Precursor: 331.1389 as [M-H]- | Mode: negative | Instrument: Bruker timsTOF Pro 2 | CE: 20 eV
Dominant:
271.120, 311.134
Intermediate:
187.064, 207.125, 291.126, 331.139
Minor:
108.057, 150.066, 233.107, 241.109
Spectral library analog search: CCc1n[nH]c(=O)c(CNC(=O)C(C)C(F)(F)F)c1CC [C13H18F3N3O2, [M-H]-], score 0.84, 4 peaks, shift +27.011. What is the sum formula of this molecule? C14H19F3N4O2. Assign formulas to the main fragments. 311.134 C14H17F2N4O2-; 291.126 C14H16FN4O2-; 271.120 C14H15N4O2-; 207.125 C10H15N4O-. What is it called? 4,4,4-trifluoro-N-[(3S,4S)-3-[(2-methylpyrimidin-4-yl)amino]oxan-4-yl]butanamide. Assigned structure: FC(F)(F)CCC(=O)NC1CCOCC1Nc1ccnc(C)n1.
